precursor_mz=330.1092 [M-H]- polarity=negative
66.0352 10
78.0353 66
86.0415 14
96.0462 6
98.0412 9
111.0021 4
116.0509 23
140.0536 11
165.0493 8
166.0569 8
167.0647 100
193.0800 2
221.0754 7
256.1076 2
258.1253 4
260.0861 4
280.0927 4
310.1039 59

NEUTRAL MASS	331.1166
FORMULA	C14H19F2N3O2S
NEUTRAL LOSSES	FH (hydrogen fluoride) to 310.1039
RDBE	6
GROUPS	urea, thiazole
SMILES	CC1(C)CCc2sc(NC(=O)N3CCOCC(F)(F)C3)nc21
INSTRUMENT	Bruker timsTOF Pro 2
COLLISION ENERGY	40 eV
CCS	180.3
